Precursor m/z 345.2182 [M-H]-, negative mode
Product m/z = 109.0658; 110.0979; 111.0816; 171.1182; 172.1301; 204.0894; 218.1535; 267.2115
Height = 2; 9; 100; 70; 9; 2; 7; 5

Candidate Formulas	C20H30N2O3 (-0.5 ppm), C13H30N8OS (-2.5 ppm), C18H35O4P (-5.3 ppm), C19H35ClO3 (-5.8 ppm), C18H29F3N2O (+6.6 ppm); 18 CHNOPSFCl formulas within 10 ppm
Formula	C20H30N2O3
Fragments	171.1182 C13H15-; 111.0816 C7H11O-; 110.0979 C7H12N-
Smiles	c1ccc(C(NC(=O)NC2CCOCC2)C2(CO)CCCCC2)cc1
Name	1-{[1-(hydroxymethyl)cyclohexyl](phenyl)methyl}-3-(oxan-4-yl)urea
Instrument	Bruker timsTOF Pro 2
Collision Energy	40 eV
Ccs	190.5
